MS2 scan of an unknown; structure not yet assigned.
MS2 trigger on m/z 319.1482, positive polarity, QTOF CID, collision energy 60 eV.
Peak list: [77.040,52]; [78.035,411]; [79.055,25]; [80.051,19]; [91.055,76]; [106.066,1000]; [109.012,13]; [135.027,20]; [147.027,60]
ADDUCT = [M+H]+
FORMULA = C17H22N2O2S
SMILES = CC(C)c1ccccc1S(=O)(=O)N(C)C(C)c1ccccn1
NAME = N-methyl-2-(propan-2-yl)-N-[1-(pyridin-2-yl)ethyl]benzene-1-sulfonamide
